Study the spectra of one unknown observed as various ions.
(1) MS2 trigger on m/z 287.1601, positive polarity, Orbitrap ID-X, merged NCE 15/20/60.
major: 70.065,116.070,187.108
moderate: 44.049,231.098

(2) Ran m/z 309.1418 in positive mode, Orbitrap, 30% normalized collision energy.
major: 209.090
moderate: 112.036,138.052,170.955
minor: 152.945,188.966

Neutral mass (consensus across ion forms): 286.1528 from 287.1601 as [M+H]+; 286.1526 from 309.1418 as [M+Na]+
Question: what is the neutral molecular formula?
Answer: C13H22N2O5
Question: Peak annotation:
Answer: from the [M+H]+ precursor, 231.098 C9H15N2O5+, 187.108 C8H15N2O3+, 116.070 C5H10NO2+, 70.065 C4H8N+, 44.049 C2H6N+
Question: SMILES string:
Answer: CC(NC(=O)OC(C)(C)C)C(=O)N1CCCC1C(=O)O
Question: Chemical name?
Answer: Boc-ala-pro-oh
